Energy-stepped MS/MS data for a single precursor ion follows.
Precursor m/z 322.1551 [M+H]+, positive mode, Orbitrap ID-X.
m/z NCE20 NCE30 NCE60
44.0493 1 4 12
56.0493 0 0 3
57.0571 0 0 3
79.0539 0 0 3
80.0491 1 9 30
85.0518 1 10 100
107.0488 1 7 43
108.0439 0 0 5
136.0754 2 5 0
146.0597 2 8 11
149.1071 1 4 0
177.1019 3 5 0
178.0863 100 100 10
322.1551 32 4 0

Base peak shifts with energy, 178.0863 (C10H12NO2+) first, then 85.0518 (C4H7NO+) at the top of the ramp.
FRAGMENTS	178.0863 C10H12NO2+, 146.0597 C9H8NO+, 107.0488 C7H7O+, 85.0518 C4H7NO+, 80.0491 C5H6N+, 44.0493 C2H6N+
FORMULA	C19H19N3O2
SMILES	O=C(COc1ccccc1)NCCn1cc(-c2ccccc2)cn1
